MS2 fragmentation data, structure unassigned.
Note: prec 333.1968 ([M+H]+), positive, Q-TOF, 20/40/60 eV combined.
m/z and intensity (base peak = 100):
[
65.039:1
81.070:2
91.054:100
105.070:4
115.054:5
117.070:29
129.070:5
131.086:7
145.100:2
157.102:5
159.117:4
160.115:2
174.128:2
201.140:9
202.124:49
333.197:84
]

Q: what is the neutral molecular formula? C22H24N2O
Please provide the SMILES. C(c1ccccc1)C1CCN(C(=O)NCC#Cc2ccccc2)CC1
Proper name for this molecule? 4-benzyl-N-(3-phenylprop-2-yn-1-yl)piperidine-1-carboxamide
